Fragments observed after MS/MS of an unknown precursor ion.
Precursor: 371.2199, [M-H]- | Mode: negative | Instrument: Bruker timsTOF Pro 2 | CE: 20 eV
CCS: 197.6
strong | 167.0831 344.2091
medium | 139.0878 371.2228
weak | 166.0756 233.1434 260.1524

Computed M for [M-H]-: 371.2199 + 1.0073 = 372.2272
At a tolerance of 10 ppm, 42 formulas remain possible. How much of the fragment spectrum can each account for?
C19H28N6O2 -0.5 ppm, 100%
C14H29ClN10 +1.8 ppm, 100%
C18H32N2O6 +3.1 ppm, 100%
C19H28N6O2 and C14H29ClN10 explain the fragments about equally well. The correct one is C19H28N6O2 (-0.5 ppm, RDBE 9).
Diagnostic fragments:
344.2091 C18H26N5O2-, loss of hydrogen cyanide (CHN)
260.1524 C13H18N5O-, loss of C6H9NO
167.0831 C8H11N2O2-, loss of C11H16N4
139.0878 C7H11N2O-, loss of C12H16N4O
These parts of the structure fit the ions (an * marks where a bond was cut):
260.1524 *Cc1noc(C2CCc3nnn(CC(C)C)c3C2)n1
We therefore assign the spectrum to C(=O)(Cc1noc(C2CCc3nnn(CC(C)C)c3C2)n1)NC1CCCC1, a compound of formula C19H28N6O2.
